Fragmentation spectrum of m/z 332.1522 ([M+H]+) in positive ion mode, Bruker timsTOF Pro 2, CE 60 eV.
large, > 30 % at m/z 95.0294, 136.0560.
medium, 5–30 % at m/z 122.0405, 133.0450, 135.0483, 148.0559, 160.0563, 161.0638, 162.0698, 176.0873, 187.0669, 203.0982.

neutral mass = 331.1445
precursor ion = C16H19FN5O2+
fragments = 203.0982 C12H12FN2+, 187.0669 C11H8FN2+, 95.0294 C6H4F+
formula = C16H18FN5O2
rdbe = 10
groups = amide, urea, benzene ring, pyrazole, aryl fluoride
smiles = Cc1c(C(C)NC(=O)C2CNC(=O)N2)cnn1-c1ccc(F)cc1
name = N-{1-[1-(4-fluorophenyl)-5-methyl-1H-pyrazol-4-yl]ethyl}-2-oxoimidazolidine-4-carboxamide
